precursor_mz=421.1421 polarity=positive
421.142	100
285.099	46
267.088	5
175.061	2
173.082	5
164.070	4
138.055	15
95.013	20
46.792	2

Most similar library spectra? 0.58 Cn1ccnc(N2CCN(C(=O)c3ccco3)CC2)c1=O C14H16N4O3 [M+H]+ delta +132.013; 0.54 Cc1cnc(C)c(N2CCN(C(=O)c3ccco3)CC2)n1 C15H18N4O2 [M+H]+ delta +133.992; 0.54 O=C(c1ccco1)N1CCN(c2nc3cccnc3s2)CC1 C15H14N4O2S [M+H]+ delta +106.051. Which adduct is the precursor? [M+H]+. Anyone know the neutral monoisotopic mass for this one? 420.1346. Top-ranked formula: C21H17FN6O3. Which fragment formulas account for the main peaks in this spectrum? 173.082 C9H9N4+; 138.055 C7H8NO2+; 95.013 C5H3O2+. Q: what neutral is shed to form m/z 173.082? C12H9FN2O3. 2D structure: O=C(c1ccco1)N1CCN(c2ncncc2-c2nc(-c3ccccc3F)no2)CC1. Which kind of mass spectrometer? Orbitrap ID-X. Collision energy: NCE 20.
